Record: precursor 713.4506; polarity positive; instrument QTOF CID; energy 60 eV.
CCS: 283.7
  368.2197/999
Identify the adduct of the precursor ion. [2M+Na]+. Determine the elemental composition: C21H31NO3.
